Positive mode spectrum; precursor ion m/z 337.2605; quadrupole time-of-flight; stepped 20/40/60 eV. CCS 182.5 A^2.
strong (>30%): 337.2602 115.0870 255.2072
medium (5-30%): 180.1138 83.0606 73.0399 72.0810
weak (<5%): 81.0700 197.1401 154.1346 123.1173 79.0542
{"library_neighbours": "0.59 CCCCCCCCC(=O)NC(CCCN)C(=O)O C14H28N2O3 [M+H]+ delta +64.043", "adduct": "[M+H]+", "neutral_mass": "336.2525", "candidate_formulas": "C15H33FN4O3 (-1.3 ppm), C18H32N4O2 (+2.1 ppm), C16H37N2O3P (-2.8 ppm), C13H33ClN8 (+4.6 ppm), C23H32N2 (-9.9 ppm); 12 CHNOPSFCl formulas within 10 ppm", "formula": "C18H32N4O2", "precursor_ion": "C18H33N4O2+", "groups": "alcohol, urea, imidazole", "name": "1-(2-cyclohexyl-1-hydroxypropan-2-yl)-3-[2-methyl-3-(2-methyl-1H-imidazol-1-yl)propyl]urea", "smiles": "Cc1nccn1CC(C)CNC(=O)NC(C)(CO)C1CCCCC1"}
